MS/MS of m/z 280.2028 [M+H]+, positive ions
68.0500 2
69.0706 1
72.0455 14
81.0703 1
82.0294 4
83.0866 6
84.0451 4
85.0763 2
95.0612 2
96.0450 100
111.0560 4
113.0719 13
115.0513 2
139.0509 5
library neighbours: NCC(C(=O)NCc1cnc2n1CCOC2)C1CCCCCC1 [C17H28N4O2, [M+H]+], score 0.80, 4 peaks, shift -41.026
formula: C15H25N3O2
precursor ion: C15H26N3O2+
smiles: Cc1cc(CNC(=O)NCC2CCCCCCC2)on1
name: 1-(cyclooctylmethyl)-3-[(3-methyl-1,2-oxazol-5-yl)methyl]urea
instrument: Bruker timsTOF Pro 2
collision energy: 40 eV
ccs: 173.1
